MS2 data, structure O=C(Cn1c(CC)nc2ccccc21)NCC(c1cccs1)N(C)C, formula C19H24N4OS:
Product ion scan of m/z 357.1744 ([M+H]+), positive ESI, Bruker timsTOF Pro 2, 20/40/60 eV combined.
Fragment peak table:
strong (>30%): 312.117 [C17H18N3OS+] 159.092 [C10H11N2+]
medium (5-30%): 147.092 [C9H11N2+] 187.087 [C11H11N2O+] 123.027 [C7H7S+] 357.175 [C19H25N4OS+] 97.011 [C5H5S+]
weak (<5%): 131.061 [C8H7N2+] 138.038 [C7H8NS+] 132.068 [C8H8N2+] 124.024 [C6H6NS+] 137.006 [C7H5OS+] 109.011 [C6H5S+] 79.055 144.069 [C9H8N2+] 80.050 121.012 [C7H5S+]
CCS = 190.1
